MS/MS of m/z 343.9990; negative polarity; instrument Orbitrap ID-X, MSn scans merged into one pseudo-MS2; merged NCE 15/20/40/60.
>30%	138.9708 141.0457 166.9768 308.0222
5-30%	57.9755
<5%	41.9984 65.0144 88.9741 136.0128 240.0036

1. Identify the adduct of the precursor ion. [M+Cl]-
2. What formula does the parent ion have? C12H6ClF3N5S-
3. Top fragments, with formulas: 308.0222 C12H5F3N5S-
4. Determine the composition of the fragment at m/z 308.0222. C12H5F3N5S-
5. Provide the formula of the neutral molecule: C12H6F3N5S
6. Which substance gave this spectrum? 3-[3-(trifluoromethyl)[1,2,4]triazolo[3,4-b][1,3,4]thiadiazol-6-yl]-1H-indole
7. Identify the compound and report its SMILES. c1(-c2nn3c(C(F)(F)F)nnc3s2)c[nH]c2ccccc12
